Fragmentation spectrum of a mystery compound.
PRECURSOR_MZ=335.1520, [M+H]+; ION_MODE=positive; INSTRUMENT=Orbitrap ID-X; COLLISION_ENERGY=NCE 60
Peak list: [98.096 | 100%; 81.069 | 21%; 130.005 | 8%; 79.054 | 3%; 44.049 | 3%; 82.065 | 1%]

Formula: C18H23ClN2O2
Smiles: c1(Cl)cnccc1OCC1CCN(C(=O)C2CC=CCC2)CC1
